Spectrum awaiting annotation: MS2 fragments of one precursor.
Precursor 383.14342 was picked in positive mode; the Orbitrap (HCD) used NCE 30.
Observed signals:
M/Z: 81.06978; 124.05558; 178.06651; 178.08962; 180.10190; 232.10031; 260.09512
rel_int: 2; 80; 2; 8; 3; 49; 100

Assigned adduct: [M+H]+. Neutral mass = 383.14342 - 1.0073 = 382.1361 Da.
Accurate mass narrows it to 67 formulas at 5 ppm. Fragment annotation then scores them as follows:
C18H23FN2O4S -0.3 ppm, 100%
C16H17F3N6O2 -1.0 ppm, 100%
C11H18ClF3N10 +1.3 ppm, 100%
C21H22N2O3S +2.7 ppm, 100%
Product-ion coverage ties C18H23FN2O4S with C16H17F3N6O2; formula assigned as C18H23FN2O4S (-0.3 ppm, RDBE 8).
Interpretation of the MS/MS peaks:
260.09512 C11H18NO4S+, loss of C7H6FN
232.10031 C10H18NO3S+, loss of C8H6FNO
178.08962 C7H16NO2S+, loss of C11H8FNO2
124.05558 C7H7FN+, loss of C11H17NO4S
Confirmed: CS(=O)(=O)CC1CCCN(C(=O)C2CC(=O)N(c3cccc(F)c3)C2)C1 (C18H23FN2O4S).
